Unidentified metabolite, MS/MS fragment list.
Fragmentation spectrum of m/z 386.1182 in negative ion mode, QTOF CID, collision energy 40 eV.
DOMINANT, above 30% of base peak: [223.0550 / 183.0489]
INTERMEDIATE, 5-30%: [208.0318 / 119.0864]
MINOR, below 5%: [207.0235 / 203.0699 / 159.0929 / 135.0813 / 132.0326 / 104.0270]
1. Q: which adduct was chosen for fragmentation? [M-H]-
2. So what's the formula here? C19H21N3O4S
3. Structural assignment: CCOc1ccc(-c2nnc(NS(=O)(=O)c3cccc(C(C)C)c3)o2)cc1
4. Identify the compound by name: N-[5-(4-ethoxyphenyl)-1,3,4-oxadiazol-2-yl]-3-(propan-2-yl)benzene-1-sulfonamide
